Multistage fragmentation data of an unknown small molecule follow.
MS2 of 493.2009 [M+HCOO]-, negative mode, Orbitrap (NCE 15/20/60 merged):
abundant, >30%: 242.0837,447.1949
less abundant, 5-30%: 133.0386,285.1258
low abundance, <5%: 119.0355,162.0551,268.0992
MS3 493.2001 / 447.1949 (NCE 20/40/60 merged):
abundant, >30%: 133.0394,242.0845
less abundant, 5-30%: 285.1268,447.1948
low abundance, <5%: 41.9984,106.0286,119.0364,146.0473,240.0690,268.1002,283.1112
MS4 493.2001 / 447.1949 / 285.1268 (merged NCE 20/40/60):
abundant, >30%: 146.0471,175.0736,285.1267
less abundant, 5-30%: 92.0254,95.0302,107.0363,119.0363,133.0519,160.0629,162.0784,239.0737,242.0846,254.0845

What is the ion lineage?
C25H26FN6O4-, minus CH2O2 gives C24H24FN6O2-, minus C10H10O2 gives C14H14FN6-
Question: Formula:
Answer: C24H25FN6O2
Question: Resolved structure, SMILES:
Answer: CC(C)Oc1ccc(C(=O)NCCn2ncc3c(NCc4ccc(F)cc4)ncnc32)cc1
